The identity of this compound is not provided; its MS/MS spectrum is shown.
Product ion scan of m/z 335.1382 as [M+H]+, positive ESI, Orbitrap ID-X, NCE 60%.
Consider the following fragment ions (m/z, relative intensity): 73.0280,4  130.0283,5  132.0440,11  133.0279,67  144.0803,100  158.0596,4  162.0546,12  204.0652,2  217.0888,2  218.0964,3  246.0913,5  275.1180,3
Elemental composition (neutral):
C20H18N2O3
Elucidated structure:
Cc1[nH]c2ccccc2c1C1c2ccccc2C(=O)N1CCC(=O)O
